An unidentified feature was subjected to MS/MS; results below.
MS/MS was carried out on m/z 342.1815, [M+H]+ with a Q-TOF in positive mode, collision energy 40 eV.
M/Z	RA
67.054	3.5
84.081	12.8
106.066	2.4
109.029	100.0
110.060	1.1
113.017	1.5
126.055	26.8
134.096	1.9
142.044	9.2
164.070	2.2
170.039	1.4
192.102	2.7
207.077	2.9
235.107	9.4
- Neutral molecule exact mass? 341.1739
- What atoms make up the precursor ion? C19H24N3O3+
- Which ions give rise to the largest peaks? 126.055 C6H8NO2+, 109.029 C6H5O2+, 84.081 C5H10N+
- What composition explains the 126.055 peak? C6H8NO2+
- Loss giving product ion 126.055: C13H16N2O
- Any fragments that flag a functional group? 84.081 = tetrahydropyridinium (piperidine type)
- Give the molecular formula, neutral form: C19H23N3O3
- Note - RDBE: 10
- Groups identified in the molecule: amide; urea; benzene ring; piperidine; furan
- Proposed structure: Cc1ccc(NC(=O)N2CCC(NC(=O)c3occc3C)CC2)cc1
